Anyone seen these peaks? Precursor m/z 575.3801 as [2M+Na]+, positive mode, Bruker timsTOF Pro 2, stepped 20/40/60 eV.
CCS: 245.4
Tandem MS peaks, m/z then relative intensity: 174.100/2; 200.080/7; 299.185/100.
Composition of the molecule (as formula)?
C15H24N4O
Tentative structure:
C1CCc2nc(CNC(=O)NCC3CCCC3)cn2C1
Annotated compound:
3-(cyclopentylmethyl)-1-({5H,6H,7H,8H-imidazo[1,2-a]pyridin-2-yl}methyl)urea
